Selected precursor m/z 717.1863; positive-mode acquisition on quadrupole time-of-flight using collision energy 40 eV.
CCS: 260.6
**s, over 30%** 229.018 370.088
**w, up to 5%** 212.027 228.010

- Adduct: [2M+Na]+
- Best-fit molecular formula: C21H17NO2S
- SMILES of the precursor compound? O=S(Cc1cc(-c2ccccc2)on1)Cc1cccc2ccccc12
- Exam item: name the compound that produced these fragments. 3-{[(naphthalen-1-yl)methanesulfinyl]methyl}-5-phenyl-1,2-oxazole
